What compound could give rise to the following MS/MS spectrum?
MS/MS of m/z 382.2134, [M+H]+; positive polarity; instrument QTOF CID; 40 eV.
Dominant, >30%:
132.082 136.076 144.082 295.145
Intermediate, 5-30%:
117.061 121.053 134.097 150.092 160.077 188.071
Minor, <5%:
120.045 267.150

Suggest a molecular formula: C22H27N3O3. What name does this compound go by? 1-(2-methoxyphenyl)-3-({2-[(morpholin-4-yl)methyl]phenyl}amino)pyrrolidin-2-one. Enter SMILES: COc1ccccc1N1CCC(Nc2ccccc2CN2CCOCC2)C1=O.
